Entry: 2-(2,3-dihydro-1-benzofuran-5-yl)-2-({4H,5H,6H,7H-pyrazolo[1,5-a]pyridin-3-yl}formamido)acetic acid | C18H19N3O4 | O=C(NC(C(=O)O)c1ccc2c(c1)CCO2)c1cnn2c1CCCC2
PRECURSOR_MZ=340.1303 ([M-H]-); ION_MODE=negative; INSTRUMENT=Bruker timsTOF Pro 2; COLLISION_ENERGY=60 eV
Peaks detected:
big peaks [>30%]: 119.061 / 121.077. mid-size peaks [5-30%]: 93.045. small peaks [<5%]: 144.045.
CCS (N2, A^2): 205.8
